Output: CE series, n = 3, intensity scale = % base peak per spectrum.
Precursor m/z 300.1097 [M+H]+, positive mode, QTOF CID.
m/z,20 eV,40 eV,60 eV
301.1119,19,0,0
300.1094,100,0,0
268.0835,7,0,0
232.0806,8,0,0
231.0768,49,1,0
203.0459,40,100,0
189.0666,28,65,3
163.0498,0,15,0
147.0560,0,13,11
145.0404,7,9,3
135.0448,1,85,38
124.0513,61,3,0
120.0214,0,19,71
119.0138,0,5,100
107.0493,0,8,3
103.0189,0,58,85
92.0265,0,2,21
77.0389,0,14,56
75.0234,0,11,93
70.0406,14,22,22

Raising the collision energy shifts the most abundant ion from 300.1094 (C14H14N5O3+) to 119.0138 (C7H3O2+).
Question: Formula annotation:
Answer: C14H13N5O3
Question: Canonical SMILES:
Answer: COC(=O)c1ccc(-c2noc(CCn3cncn3)n2)cc1
